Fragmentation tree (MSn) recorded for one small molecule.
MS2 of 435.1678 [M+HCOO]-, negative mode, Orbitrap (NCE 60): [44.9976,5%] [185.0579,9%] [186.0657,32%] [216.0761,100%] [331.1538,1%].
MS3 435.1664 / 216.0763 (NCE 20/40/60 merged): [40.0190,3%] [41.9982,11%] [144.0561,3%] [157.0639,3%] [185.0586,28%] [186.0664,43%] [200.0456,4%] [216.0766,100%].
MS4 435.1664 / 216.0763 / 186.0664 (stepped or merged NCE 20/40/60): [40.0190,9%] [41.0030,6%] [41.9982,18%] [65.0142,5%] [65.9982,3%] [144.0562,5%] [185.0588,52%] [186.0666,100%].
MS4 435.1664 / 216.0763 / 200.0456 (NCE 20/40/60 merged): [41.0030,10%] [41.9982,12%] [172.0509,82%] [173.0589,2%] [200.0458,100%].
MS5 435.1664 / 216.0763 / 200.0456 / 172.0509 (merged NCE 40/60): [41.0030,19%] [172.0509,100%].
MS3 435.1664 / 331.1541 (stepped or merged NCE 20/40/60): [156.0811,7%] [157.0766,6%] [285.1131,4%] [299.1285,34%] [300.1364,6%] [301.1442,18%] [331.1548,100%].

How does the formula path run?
C23H23N4O5-, minus C12H13NO3 gives C11H10N3O2-, minus CH2O gives C10H8N3O-
C23H23N4O5-, minus C12H13NO3 gives C11H10N3O2-, minus CH4 gives C10H6N3O2-, minus CO gives C9H6N3O-
{"formula": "C22H22N4O3", "smiles": "COCc1cc(=O)n(CC(=O)Nc2ccc3c(c2)CCC3)c(-c2ccncc2)n1"}
